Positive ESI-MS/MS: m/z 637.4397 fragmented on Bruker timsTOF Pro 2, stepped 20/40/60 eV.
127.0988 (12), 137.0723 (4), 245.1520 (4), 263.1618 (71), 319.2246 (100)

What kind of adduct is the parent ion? [2M+H]+
Calculate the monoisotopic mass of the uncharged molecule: 318.2168
Neutral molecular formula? C16H26N6O
Putative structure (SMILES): CCn1cnnc1CNC(=O)c1cc(C(C)C)n(C(C)(C)C)n1
